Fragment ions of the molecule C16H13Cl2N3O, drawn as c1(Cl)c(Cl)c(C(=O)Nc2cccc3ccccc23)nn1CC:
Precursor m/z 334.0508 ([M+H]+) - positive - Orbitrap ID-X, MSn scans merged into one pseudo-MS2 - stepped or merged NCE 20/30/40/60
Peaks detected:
46.968 (3), 71.976 (5), 106.945 (30), 107.940 (53), 162.946 (92), 190.977 (100), 334.051 (13)
